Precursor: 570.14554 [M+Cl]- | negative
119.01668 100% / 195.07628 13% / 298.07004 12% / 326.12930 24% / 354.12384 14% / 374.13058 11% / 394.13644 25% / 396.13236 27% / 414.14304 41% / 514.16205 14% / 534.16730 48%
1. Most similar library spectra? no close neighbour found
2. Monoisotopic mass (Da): 535.1764
3. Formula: C23H29F4N3O5S
4. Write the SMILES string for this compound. CCC(NC(=O)C(CS(=O)(=O)CC1CC1)NC(c1ccc(F)cc1)C(F)(F)F)C(=O)C(=O)NC1CC1
5. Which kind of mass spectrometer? Orbitrap ID-X
6. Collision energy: 20% (normalized)
